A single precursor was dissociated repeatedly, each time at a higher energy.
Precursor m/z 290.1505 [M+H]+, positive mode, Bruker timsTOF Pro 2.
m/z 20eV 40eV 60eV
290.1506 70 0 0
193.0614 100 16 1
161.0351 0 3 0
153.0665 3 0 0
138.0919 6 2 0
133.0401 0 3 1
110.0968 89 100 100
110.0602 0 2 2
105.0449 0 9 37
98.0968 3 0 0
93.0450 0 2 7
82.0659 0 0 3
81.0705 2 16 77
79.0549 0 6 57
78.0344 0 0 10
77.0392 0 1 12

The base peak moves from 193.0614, C9H9N2O3+, at the lowest energy to 110.0968, C7H12N+, at the highest.
fragments: 193.0614 C9H9N2O3+; 110.0968 C7H12N+; 105.0449 C6H5N2+; 81.0705 C6H9+; 79.0549 C6H7+; 77.0392 C6H5+
formula: C15H19N3O3
name: methyl 6-{2-[(1R,5S)-3-azabicyclo[3.2.0]heptan-3-yl]acetamido}pyridine-2-carboxylate
smiles: COC(=O)c1cccc(NC(=O)CN2CC3CCC3C2)n1
